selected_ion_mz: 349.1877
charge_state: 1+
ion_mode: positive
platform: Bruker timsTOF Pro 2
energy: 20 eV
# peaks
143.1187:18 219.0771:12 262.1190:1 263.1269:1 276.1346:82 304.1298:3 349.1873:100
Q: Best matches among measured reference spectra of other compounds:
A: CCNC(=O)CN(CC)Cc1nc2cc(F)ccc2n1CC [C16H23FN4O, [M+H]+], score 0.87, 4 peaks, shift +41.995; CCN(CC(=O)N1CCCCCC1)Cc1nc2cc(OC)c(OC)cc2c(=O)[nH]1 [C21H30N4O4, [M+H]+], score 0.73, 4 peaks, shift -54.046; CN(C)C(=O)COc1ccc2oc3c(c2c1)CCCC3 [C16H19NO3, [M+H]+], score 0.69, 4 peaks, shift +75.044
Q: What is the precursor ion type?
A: [M+H]+
Q: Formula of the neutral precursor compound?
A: C17H24N4O4
Q: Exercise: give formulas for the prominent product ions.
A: 276.1346 C14H18N3O3+, 219.0771 C11H11N2O3+, 143.1187 C7H15N2O+
Q: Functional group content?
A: amide; methoxy; tertiary amine; benzene ring; pyrimidine
Q: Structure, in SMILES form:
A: CCNC(=O)CN(CC)Cc1nc2cc(OC)c(OC)cc2c(=O)[nH]1
Q: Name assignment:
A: 2-{[(6,7-dimethoxy-4-oxo-3,4-dihydroquinazolin-2-yl)methyl](ethyl)amino}-N-ethylacetamide
